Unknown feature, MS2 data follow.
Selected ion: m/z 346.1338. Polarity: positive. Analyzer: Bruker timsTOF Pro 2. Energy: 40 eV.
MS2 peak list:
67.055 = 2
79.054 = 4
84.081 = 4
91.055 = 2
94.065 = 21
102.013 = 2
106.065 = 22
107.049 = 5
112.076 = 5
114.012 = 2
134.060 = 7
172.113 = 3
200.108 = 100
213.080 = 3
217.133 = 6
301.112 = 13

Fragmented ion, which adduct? [M+H]+. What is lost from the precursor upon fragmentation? CH3NO (formamide (or NH3 + CO)) to 301.112. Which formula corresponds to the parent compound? C16H19N5O2S. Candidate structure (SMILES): NC(=O)C(c1ccccc1)N1CCCC(C(=O)Nc2nncs2)C1.
